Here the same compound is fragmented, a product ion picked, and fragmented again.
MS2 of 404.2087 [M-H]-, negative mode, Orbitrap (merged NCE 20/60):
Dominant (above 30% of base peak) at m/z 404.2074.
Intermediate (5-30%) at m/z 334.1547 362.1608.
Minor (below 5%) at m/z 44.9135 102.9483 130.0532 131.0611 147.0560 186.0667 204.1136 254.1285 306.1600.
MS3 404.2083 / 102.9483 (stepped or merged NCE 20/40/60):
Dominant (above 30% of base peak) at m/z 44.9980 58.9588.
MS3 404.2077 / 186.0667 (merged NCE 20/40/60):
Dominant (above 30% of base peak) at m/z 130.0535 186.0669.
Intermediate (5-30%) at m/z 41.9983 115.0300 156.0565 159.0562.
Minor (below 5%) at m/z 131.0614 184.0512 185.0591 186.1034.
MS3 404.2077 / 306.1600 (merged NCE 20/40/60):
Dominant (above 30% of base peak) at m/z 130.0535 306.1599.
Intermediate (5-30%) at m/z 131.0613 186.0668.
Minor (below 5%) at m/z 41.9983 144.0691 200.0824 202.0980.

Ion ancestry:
C23H26N5O2-, minus C13H18N2O gives C10H8N3O-
formula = C23H27N5O2
smiles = Cc1nc2ccc(C(=O)N3CCC4(CC3)CC(=O)c3c(cnn3C(C)C)C4)cc2[nH]1
